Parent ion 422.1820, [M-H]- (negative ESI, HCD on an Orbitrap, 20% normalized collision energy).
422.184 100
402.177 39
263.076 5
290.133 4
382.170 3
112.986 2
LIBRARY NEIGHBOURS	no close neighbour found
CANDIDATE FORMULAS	C21H29NO8 (-0.1 ppm), C15H27F6N5S (+0.3 ppm), C20H24F3N5O2 (+2.5 ppm), C11H30FN7O7S (-4.4 ppm), C19H34FNO4S2 (-4.8 ppm); 57 CHNOPSFCl formulas within 5 ppm
FORMULA	C20H24F3N5O2
FRAGMENTS	402.177 C20H22F2N5O2-, 382.170 C20H21FN5O2-, 290.133 C15H17FN3O2-
SMILES	CC1CCCCN1CC(=O)Nc1ccc(F)c(NC(=O)c2cnn(C)c2C(F)F)c1
